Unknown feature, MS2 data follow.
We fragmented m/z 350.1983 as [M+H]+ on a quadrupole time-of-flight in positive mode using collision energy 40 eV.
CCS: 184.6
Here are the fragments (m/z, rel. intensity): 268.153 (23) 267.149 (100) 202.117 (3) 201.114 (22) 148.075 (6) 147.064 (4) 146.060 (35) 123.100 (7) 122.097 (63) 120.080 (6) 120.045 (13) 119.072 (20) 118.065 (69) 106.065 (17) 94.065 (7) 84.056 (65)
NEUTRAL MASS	349.1903
PRECURSOR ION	C20H24N5O+
FRAGMENTS	267.149 C17H19N2O+, 201.114 C11H13N4+, 146.060 C9H8NO+, 122.097 C8H12N+, 120.045 C7H6NO+, 118.065 C8H8N+, 106.065 C7H8N+, 84.056 C3H6N3+
FORMULA	C20H23N5O
SMILES	c1ccccc1N(CC)C(=O)Cc1ccc(NCc2ncnn2C)cc1
